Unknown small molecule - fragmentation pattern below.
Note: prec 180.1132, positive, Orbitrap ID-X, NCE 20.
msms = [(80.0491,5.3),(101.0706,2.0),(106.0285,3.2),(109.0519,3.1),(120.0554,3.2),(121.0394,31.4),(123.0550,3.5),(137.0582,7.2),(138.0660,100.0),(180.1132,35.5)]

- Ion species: [M+H]+
- What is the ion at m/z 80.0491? C5H6N+
- Identify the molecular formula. C9H13N3O
- Functional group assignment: amide; pyridine
- Proper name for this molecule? iproniazid
- Suggested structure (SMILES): CC(C)NNC(=O)c1ccncc1
